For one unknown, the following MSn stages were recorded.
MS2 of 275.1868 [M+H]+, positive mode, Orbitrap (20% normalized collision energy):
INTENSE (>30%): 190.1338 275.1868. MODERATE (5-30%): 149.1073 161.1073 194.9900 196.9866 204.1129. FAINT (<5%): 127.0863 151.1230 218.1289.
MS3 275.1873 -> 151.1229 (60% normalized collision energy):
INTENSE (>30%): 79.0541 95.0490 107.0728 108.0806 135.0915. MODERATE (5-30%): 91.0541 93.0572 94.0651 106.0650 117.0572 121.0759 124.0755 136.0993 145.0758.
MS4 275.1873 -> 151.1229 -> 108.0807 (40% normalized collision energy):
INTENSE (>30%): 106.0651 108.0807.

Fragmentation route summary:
C15H23N4O+ -(C6H8N2O)-> C9H15N2+ -(C2H5N)-> C7H10N+
{"formula": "C15H22N4O", "smiles": "C=CCNC(=O)CN1CCc2ccnc(N(C)C)c2C1"}
